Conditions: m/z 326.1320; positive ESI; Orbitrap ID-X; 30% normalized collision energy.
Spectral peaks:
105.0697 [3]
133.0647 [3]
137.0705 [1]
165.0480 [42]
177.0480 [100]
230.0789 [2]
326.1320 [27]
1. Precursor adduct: [M+H]+
2. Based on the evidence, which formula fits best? C18H19N3OS
3. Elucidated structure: n1(C)nc(-c2cccs2)cc1CNC(=O)CCc1ccccc1
